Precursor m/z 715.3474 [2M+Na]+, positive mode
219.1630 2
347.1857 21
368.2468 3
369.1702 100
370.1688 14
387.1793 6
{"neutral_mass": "346.1794", "formula": "C21H22N4O", "smiles": "CCc1c(C(=O)N2CCC(c3ccccc3)C2)cnn1-c1ccccn1", "instrument": "Bruker timsTOF Pro 2", "collision_energy": "60 eV", "ccs": "278.4"}
